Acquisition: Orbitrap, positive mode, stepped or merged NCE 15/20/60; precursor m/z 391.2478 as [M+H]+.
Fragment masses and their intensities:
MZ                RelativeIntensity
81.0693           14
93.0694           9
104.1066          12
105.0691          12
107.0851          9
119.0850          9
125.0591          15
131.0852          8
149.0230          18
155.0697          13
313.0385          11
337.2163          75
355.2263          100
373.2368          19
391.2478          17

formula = C23H34O5
smiles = CC12CCC(O)CC1(O)CCC1C2CCC2(C)C(C3=CC(=O)OC3)CCC12O
name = Periplogenin
reported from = Periploca sepium, Vincetoxicum shaanxiense, Strophanthus eminii and others
